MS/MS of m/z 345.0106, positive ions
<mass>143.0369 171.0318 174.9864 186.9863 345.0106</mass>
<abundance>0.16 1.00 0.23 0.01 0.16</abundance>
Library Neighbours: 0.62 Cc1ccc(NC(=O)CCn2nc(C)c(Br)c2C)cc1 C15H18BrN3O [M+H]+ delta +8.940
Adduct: [M+H]+
Formula: C12H14BrClN4O
Precursor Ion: C12H15BrClN4O+
Smiles: Cc1c(Br)c(C)nn1C(=O)Cn1nc(C)c(Cl)c1C
Instrument: Orbitrap ID-X
Collision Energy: NCE 15%
